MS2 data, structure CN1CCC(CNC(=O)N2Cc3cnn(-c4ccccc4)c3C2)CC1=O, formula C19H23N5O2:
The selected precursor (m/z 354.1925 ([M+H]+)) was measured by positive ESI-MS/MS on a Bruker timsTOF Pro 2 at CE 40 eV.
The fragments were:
strong (>30%): 157.0768 [C10H9N2+] 159.0924 [C10H11N2+] 169.0764 [C11H9N2+] 169.0974 [C8H13N2O2+] 186.1032 [C11H12N3+] 212.0827 [C12H10N3O+]
medium (5-30%): 142.0656 [C10H8N+] 170.0857 [C11H10N2+]
CCS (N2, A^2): 191.6
